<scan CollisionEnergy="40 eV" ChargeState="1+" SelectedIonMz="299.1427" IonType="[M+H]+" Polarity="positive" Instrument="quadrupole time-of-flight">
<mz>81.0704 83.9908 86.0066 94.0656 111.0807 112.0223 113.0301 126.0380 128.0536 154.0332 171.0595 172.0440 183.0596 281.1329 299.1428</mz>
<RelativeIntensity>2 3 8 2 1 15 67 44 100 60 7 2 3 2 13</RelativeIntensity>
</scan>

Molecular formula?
C14H22N2O3S
Structure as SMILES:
CC(C)c1ncc(C(=O)NCC2(CO)CCOCC2)s1
Proper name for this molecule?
N-{[4-(hydroxymethyl)oxan-4-yl]methyl}-2-(propan-2-yl)-1,3-thiazole-5-carboxamide
